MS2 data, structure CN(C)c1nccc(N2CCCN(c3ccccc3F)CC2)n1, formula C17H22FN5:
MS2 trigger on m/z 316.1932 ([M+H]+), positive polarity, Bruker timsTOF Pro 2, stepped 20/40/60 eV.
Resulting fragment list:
30-100%	316.194
5-30%	95.060 / 122.072 / 124.056 / 138.102 / 151.098 / 152.091 / 165.114 / 179.130
0-5%	77.039 / 150.074 / 167.130
